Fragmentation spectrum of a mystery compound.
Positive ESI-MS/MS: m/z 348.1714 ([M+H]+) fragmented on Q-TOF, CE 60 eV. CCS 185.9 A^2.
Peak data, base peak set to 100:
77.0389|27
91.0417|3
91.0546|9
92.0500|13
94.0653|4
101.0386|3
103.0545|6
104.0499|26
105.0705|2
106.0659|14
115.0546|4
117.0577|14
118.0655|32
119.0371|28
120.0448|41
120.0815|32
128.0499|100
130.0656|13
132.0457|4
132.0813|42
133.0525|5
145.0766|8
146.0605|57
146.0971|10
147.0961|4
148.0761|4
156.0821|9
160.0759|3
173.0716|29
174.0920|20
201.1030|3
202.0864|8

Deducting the [M+H]+ adduct from the precursor gives 348.1714 - 1.0073 = 347.1641 Da.
At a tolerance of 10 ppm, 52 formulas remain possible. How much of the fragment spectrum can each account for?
C18H22FN3O3 -1.1 ppm, 99%
C21H21N3O2 +2.2 ppm, 97%
C19H26NO3P -2.6 ppm, 90%
C14H18FN9O +6.6 ppm, 97%
C18H25N3O2S -7.6 ppm, 97%
Coverage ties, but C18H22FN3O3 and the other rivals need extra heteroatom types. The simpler C21H21N3O2 is right (+2.2 ppm; RDBE 13).
Consistent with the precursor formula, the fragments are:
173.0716 C10H9N2O+, loss of C11H13NO
146.0605 C9H8NO+, loss of C12H14N2O
132.0813 C9H10N+, loss of C12H12N2O2
128.0499 C9H6N+, loss of C12H16N2O2
120.0815 C8H10N+, loss of C13H12N2O2
120.0448 C7H6NO+, loss of C14H16N2O
119.0371 C7H5NO+, loss of C14H17N2O
118.0655 C8H8N+, loss of C13H14N2O2
77.0389 C6H5+, loss of C15H17N3O2; phenyl
Cleaved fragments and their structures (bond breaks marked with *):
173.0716 *C(=O)N(CCC#N)c1ccccc1
146.0605 *C(=O)N1CCc2ccccc21
120.0815 *N1CCc2ccccc21
120.0448 *C(=O)N(*)c1ccccc1
Correct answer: N#CCCN(C(=O)CCC(=O)N1CCc2ccccc21)c1ccccc1 with formula C21H21N3O2
